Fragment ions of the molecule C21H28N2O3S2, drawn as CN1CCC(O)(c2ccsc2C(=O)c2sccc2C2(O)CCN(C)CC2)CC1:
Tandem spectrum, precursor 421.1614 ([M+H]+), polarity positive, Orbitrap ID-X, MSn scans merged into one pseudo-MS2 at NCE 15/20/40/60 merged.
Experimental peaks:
S, > 30 %:
58.0649 [C3H8N+], 385.1403 [C21H25N2OS2+]
M, 5–30 %:
70.0649 [C4H8N+], 98.0963 [C6H12N+], 324.0873 [C19H18NS2+], 367.1293 [C21H23N2S2+], 403.1511 [C21H27N2O2S2+], 421.1617 [C21H29N2O3S2+]
